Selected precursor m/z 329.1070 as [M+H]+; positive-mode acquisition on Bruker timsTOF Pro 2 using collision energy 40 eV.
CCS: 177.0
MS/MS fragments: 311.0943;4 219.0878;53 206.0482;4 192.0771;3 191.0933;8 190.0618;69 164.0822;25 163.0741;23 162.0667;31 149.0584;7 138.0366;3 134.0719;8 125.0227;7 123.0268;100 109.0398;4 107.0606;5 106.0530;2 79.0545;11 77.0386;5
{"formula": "C16H16N4O2S", "smiles": "Cc1cc(C(=O)N2CCc3sccc3C2)c2c(=O)[nH]n(C)c2n1"}
